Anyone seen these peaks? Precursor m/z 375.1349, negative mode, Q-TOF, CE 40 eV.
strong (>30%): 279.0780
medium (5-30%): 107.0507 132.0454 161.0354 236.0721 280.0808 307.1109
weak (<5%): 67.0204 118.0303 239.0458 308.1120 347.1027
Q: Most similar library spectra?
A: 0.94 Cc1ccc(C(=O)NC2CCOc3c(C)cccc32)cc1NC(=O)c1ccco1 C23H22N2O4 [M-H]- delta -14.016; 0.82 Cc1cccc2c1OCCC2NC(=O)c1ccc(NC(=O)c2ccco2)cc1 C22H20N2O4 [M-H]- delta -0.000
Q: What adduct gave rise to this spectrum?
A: [M-H]-
Q: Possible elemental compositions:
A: C22H20N2O4 (-0.3 ppm), C12H18F2N8O4 (+0.7 ppm), C14H22ClFN6O3 (-1.1 ppm), C13H27Cl2FN4O3 (-6.0 ppm), C18H26ClFO5 (-8.3 ppm); 109 CHNOPSFCl formulas within 10 ppm
Q: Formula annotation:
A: C22H20N2O4
Q: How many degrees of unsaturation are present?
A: 14
Q: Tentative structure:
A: Cc1cccc2c1OCCC2NC(=O)c1cccc(NC(=O)c2ccco2)c1
Q: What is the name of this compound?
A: N-(3-{[(4S)-8-methyl-3,4-dihydro-2H-1-benzopyran-4-yl]carbamoyl}phenyl)furan-2-carboxamide
